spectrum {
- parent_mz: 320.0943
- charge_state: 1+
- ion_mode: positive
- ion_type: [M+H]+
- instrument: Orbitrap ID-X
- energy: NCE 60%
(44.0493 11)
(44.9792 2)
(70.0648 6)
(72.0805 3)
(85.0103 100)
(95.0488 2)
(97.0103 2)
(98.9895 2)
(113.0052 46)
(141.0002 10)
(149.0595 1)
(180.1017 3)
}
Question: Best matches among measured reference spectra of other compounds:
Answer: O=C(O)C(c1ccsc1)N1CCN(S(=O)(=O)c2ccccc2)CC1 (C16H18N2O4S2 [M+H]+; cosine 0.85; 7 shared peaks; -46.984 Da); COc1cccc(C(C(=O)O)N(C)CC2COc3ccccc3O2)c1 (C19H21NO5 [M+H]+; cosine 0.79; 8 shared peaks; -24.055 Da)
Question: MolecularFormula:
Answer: C16H17NO4S
Question: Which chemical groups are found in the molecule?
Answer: carboxylic acid; tertiary amine; benzene ring; thiophene
Question: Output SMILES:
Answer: CN(CC1COc2ccccc2O1)C(C(=O)O)c1ccsc1
